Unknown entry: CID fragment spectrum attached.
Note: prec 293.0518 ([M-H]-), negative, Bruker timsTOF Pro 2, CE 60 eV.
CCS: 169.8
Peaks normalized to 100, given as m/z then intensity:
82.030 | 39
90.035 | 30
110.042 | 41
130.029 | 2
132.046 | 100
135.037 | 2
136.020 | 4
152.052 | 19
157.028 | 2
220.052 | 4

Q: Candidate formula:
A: C12H11FN4O2S
Q: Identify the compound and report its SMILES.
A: c1(NC(C)=O)ccc(F)c(C(=O)Nc2nnc(C)s2)c1
